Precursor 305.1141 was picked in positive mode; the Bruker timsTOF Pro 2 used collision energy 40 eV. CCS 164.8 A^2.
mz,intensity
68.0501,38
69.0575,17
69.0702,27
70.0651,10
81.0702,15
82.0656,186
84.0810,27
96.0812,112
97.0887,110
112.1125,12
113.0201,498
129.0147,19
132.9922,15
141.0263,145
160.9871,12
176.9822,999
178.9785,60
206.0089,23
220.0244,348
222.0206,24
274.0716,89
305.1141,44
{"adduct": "[M+H]+", "formula": "C13H18F2N2O2S", "smiles": "c1cc(S(=O)(=O)N2CCCC(CNC)C2)cc(F)c1F"}
